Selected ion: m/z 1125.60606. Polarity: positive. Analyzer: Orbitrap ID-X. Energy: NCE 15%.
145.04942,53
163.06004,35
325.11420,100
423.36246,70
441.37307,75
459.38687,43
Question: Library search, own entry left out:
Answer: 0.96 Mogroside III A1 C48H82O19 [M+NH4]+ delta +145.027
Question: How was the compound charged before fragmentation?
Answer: [M+H]+
Question: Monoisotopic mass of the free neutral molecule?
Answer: 1124.5979
Question: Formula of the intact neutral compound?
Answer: C54H92O24
Question: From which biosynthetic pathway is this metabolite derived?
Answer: Terpenoids; Triterpenoids
Question: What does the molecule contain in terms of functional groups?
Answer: alcohol; glycoside; steroid-type tetracycle
Question: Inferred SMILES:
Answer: CC(CCC(OC1OC(CO)C(O)C(O)C1OC1OC(CO)C(O)C(O)C1O)C(C)(C)O)C1CCC2(C)C3CC=C4C(CCC(OC5OC(COC6OC(CO)C(O)C(O)C6O)C(O)C(O)C5O)C4(C)C)C3(C)C(O)CC12C
Question: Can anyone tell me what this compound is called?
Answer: Mogroside IV
